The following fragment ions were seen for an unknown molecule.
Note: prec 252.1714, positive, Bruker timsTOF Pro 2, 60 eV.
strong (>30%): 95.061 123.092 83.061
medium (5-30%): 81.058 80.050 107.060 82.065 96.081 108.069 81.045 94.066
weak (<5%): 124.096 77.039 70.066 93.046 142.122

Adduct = [M+H]+
Neutral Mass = 251.1634
Precursor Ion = C13H22N3O2+
Fragments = 123.092 C7H11N2+, 107.060 C6H7N2+, 83.061 C4H7N2+, 81.058 C5H7N+, 80.050 C5H6N+
Formula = C13H21N3O2
Rdbe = 5
Groups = amide; alcohol; pyrazole
Smiles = Cn1cc(C(C)(C)C(=O)N2CC(C)(CO)C2)cn1
Name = 1-[3-(hydroxymethyl)-3-methylazetidin-1-yl]-2-methyl-2-(1-methyl-1H-pyrazol-4-yl)propan-1-one
